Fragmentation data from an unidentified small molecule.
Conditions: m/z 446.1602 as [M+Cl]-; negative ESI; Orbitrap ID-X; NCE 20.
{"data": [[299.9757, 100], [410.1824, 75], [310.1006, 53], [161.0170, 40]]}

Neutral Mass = 411.1907
Precursor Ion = C21H25ClN5O4-
Fragments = 410.1824 C21H24N5O4-
Neutral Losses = ClH (hydrogen chloride) to 410.1824
Formula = C21H25N5O4
Rdbe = 12
Groups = amide, methoxy, benzene ring, indole, piperidine, pyrimidine
Smiles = COc1ccc2cc(C(=O)NC3CCN(c4cn(C)c(=O)n(C)c4=O)CC3)[nH]c2c1
